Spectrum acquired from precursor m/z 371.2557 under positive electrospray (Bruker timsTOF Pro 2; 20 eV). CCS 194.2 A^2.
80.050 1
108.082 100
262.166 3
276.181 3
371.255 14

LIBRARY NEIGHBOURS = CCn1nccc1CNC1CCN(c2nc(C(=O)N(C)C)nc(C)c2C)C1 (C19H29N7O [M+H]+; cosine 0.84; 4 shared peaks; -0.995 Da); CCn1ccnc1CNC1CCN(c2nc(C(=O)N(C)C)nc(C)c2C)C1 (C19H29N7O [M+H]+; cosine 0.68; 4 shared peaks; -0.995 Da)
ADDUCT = [M+H]+
NEUTRAL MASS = 370.2481
CANDIDATE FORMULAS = C20H30N6O (+0.8 ppm), C18H35N4O2P (-3.6 ppm), C16H36ClFN4O2 (-7.2 ppm); 29 CHNOPSFCl formulas within 10 ppm
FORMULA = C20H30N6O
RDBE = 9
GROUPS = amide, secondary amine, pyrrolidine, pyrimidine
SMILES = CCn1ccc(CNC2CCN(c3nc(C(=O)N(C)C)nc(C)c3C)C2)c1
